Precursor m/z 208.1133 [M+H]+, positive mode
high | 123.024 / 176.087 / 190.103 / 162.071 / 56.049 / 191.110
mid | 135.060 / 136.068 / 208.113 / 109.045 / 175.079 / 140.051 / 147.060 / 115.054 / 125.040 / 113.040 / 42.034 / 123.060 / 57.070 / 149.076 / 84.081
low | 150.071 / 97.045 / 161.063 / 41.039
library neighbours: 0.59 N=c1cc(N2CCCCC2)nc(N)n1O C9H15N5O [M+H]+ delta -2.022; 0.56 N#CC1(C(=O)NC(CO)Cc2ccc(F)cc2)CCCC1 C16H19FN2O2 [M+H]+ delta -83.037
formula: C12H14FNO
fragments: 191.110 C12H14FN+; 190.103 C12H13FN+; 176.087 C11H11FN+; 162.071 C10H9FN+; 136.068 C9H9F+; 135.060 C9H8F+; 109.045 C7H6F+; 56.049 C3H6N+
groups: benzene ring; aryl fluoride
smiles: CCC(=NO)C(C)=Cc1ccc(F)cc1
instrument: Orbitrap ID-X
collision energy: NCE 30%
